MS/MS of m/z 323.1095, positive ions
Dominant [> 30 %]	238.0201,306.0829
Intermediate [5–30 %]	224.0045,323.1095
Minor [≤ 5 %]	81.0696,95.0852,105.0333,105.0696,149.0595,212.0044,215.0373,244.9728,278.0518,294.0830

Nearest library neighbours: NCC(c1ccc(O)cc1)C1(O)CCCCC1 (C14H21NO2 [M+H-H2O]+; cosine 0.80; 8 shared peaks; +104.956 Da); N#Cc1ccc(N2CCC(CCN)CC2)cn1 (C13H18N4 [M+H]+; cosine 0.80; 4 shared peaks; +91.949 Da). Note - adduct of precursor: [M+H]+. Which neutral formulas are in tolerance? C12H22N2O4S2 (+0.4 ppm), C15H19ClN4S (+1.0 ppm), C11H22Cl2F2N2O2 (-1.3 ppm), C9H20F2N2O6S (+3.8 ppm); 30 CHNOPSFCl formulas within 5 ppm. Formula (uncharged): C15H19ClN4S. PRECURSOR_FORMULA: C15H20ClN4S+. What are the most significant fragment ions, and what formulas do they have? 306.0829 C15H17ClN3S+, 238.0201 C10H9ClN3S+, 224.0045 C9H7ClN3S+. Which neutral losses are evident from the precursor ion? H3N (ammonia) to 306.0829. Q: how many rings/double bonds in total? 8. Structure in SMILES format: CC(N)C1CCCN(c2ccc(-c3ccc(Cl)s3)nn2)C1. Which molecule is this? 1-{1-[6-(5-chlorothiophen-2-yl)pyridazin-3-yl]piperidin-3-yl}ethan-1-amine. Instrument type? Orbitrap ID-X. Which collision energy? NCE 30.
